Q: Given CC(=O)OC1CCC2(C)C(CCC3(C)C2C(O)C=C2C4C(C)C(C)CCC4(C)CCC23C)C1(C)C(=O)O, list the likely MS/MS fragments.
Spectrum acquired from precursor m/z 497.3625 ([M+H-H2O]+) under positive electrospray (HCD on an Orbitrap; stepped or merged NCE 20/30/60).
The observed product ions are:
[81.069,0.593] "C6H9+"
[93.069,0.528] "C7H9+"
[95.085,1.000] "C7H11+"
[105.069,0.544] "C8H9+"
[107.085,0.797] "C8H11+"
[109.101,0.798] "C8H13+"
[119.085,0.714] "C9H11+"
[121.101,0.734] "C9H13+"
[133.101,0.601] "C10H13+"
[145.101,0.640] "C11H13+"
[147.116,0.437] "C11H15+"
[159.116,0.379] "C12H15+"
[187.148,0.838] "C14H19+"
[217.195,0.656] "C16H25+"
[233.154,0.363] "C15H21O2+"
[437.342,0.352] "C30H45O2+"
